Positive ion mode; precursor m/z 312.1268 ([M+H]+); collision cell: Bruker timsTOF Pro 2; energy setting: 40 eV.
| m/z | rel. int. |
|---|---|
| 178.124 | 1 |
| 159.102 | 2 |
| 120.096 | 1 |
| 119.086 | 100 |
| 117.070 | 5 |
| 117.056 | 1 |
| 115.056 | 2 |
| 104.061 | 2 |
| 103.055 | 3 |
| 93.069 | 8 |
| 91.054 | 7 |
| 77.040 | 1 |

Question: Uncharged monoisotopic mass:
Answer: 311.1191
Question: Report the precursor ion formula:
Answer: C15H22NO4S+
Question: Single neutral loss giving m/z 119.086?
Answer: C6H11NO4S
Question: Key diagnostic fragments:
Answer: 91.054 = benzyl/tropylium
Question: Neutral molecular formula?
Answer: C15H21NO4S
Question: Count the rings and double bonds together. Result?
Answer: 6
Question: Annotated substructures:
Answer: ester, tertiary amine, benzene ring
Question: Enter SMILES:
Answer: Cc1ccc(C)c(COC(=O)CN2CCS(=O)(=O)CC2)c1
